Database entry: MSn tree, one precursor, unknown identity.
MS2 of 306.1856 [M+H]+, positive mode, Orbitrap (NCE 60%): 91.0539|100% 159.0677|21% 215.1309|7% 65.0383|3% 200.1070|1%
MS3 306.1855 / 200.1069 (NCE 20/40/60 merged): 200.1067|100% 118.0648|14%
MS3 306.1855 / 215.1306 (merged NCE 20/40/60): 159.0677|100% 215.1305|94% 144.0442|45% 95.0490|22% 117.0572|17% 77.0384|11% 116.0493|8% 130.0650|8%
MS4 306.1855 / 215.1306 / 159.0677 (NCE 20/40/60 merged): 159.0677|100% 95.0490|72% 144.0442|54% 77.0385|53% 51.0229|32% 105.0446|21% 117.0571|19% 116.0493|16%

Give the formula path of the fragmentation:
C21H24NO+, minus C8H10 gives C13H14NO+
C21H24NO+, minus C7H7 gives C14H17NO+, minus C4H8 gives C10H9NO+
Predicted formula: C21H23NO. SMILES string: C1(N(Cc2ccccc2)c2ccccc2)=CC(=O)CC(C)(C)C1.
